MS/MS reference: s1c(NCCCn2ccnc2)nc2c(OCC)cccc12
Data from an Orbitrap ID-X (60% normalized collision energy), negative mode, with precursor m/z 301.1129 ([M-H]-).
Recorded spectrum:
[57.9751: 4, 67.0295: 31 (C3H3N2-), 150.0010: 21 (C7H4NOS-), 162.9962: 3 (C7H3N2OS-), 164.0041: 20 (C7H4N2OS-), 177.0118: 100 (C8H5N2OS-), 191.0275: 17 (C9H7N2OS-)]
